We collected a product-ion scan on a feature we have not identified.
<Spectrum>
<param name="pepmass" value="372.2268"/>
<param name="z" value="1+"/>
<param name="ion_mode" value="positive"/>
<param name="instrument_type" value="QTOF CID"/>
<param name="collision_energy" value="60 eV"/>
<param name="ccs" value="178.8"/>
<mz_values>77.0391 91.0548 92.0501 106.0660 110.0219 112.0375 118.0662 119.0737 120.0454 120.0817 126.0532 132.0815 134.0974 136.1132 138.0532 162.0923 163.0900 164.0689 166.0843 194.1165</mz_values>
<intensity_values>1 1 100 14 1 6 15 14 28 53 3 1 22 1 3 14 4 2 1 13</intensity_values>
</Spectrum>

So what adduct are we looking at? [M+H]+. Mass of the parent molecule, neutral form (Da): 371.2184. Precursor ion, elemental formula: C19H29F3N3O+. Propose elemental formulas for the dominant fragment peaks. 194.1165 C9H15F3N+; 162.0923 C10H12NO+; 120.0454 C7H6NO+. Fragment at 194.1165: C9H15F3N+. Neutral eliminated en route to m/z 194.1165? C10H14N2O. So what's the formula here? C19H28F3N3O. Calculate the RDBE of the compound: 6. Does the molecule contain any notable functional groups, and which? amide; tertiary amine; pyridine; piperidine; trifluoromethyl. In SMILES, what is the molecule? CC(C)C(C(=O)NCCC1CCN(CC(F)(F)F)CC1)c1cccnc1.
